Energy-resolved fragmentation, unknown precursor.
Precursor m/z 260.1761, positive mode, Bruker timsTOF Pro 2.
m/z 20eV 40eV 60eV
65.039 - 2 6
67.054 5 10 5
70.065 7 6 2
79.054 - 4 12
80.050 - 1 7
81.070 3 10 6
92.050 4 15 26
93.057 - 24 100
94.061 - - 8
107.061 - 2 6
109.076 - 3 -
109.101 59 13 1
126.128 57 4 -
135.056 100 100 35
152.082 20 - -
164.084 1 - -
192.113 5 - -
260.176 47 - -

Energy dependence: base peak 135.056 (C7H7N2O+) at low CE -> 93.057 (C6H7N+) at high CE.
Which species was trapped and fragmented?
[M+H-H2O]+
What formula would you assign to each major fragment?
152.082 C7H10N3O+, 135.056 C7H7N2O+, 126.128 C8H16N+, 109.101 C8H13+, 93.057 C6H7N+, 92.050 C6H6N+, 79.054 C6H7+, 67.054 C5H7+
Formula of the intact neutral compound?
C15H23N3O2
Resolved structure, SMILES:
CC(C)C(O)C1(CNC(=O)NCc2cccnc2)CC1
